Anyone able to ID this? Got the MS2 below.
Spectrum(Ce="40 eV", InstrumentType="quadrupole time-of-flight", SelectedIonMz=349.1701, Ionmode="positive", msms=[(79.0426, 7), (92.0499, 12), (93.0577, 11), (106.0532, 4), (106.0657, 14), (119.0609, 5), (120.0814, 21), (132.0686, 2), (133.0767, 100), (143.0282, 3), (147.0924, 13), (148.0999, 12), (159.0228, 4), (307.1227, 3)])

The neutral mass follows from [M+H]+ as 349.1701 - 1.0073 = 348.1628 Da.
Elemental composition C17H24N4O2S (+2.4 ppm, RDBE 8), picked from 55 formulas within 10 ppm.
Can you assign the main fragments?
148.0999 C9H12N2+, loss of C8H13N2O2S
147.0924 C9H11N2+, loss of C8H14N2O2S
133.0767 C8H9N2+, loss of C9H16N2O2S
120.0814 C8H10N+, loss of C9H15N3O2S
119.0609 C7H7N2+, loss of C10H18N2O2S
106.0657 C7H8N+, loss of C10H17N3O2S
93.0577 C6H7N+, loss of C11H18N3O2S
92.0499 C6H6N+, loss of C11H19N3O2S
79.0426 C5H5N+, loss of C12H20N3O2S
Each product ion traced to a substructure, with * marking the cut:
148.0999 *N(Cc1cccnc1)C1CC1
147.0924 *N(Cc1cccnc1)C1CC1
93.0577 *Cc1cccnc1
92.0499 *Cc1cccnc1
The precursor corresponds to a C17H24N4O2S species with structure n1cccc(CN(C2CC2)S(=O)(=O)c2c(C)nn(C(C)C)c2C)c1.
